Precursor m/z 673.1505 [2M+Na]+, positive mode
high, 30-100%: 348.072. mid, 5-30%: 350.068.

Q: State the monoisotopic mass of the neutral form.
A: 325.0806
Q: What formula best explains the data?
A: C15H19NO3S2
Q: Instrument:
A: Bruker timsTOF Pro 2
Q: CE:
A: 20/40/60 eV combined
Q: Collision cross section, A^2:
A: 244.7
